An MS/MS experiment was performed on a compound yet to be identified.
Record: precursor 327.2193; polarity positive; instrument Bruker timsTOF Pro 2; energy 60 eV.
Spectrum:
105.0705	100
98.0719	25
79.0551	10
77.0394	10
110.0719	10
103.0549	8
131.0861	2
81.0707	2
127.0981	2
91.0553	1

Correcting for [M+H]+, the parent compound comes out at 327.2193 - 1.0073 = 326.2120 Da.
We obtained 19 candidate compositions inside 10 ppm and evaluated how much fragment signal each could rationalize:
C16H27FN4O2 +0.7 ppm, 100%
C17H31N2O2P -0.9 ppm, 100%
C19H26N4O +4.2 ppm, 100%
C12H23FN10 +8.9 ppm, 100%
Coverage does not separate C19H26N4O from C12H23FN10; the formula is C19H26N4O (+4.2 ppm, RDBE 9).
Main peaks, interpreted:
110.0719 C5H8N3+, loss of C14H19NO
105.0705 C8H9+, loss of C11H18N4O
98.0719 C4H8N3+, loss of C15H19NO
79.0551 C6H7+, loss of C13H20N4O
77.0394 C6H5+, loss of C13H22N4O; phenyl
Substructures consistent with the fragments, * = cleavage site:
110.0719 *Cc1nnc(C)n1C
98.0719 *c1nnc(C)n1C
77.0394 *c1ccccc1*
Formula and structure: C19H26N4O; Cc1ccccc1C1(C(=O)NCc2nnc(C)n2C)CCCCC1
